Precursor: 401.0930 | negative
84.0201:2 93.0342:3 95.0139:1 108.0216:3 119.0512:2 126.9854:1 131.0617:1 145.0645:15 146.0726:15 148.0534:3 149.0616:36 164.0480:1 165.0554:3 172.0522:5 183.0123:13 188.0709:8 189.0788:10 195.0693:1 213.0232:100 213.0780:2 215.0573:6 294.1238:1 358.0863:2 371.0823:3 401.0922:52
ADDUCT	[M-H]-
CANDIDATE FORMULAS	C17H16FN6O3P (-0.7 ppm), C18H18N4O5S (+1.2 ppm), C18H21ClF2N2O2S (+5.6 ppm); 206 CHNOPSFCl formulas within 10 ppm
FORMULA	C18H18N4O5S
NEUTRAL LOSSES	CH2O (formaldehyde) to 371.0823
SMILES	Cc1c(NS(=O)(=O)c2ccc3c(c2)OCCCO3)cccc1-n1cn[nH]c1=O
NAME	N-[2-methyl-3-(5-oxo-4,5-dihydro-1H-1,2,4-triazol-4-yl)phenyl]-3,4-dihydro-2H-1,5-benzodioxepine-7-sulfonamide
INSTRUMENT	Bruker timsTOF Pro 2
COLLISION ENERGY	40 eV
CCS	193.4
